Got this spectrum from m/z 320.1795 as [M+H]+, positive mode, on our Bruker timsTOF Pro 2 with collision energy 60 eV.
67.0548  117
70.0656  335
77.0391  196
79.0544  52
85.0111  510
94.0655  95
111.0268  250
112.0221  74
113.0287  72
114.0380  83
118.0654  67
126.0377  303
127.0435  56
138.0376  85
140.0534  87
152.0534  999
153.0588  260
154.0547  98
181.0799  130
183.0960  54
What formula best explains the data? C17H25N3OS
Calculated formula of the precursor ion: C17H26N3OS+
What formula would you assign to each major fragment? 181.0799 C9H13N2S+; 154.0547 C7H10N2S+; 152.0534 C8H10NS+; 126.0377 C6H8NS+; 111.0268 C6H7S+; 77.0391 C6H5+; 70.0656 C4H8N+; 67.0548 C5H7+
Can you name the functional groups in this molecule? urea, thiazole
SMILES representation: Cc1nc2c(s1)C(N(C)C(=O)NC(C1CC1)C1CC1)CCC2
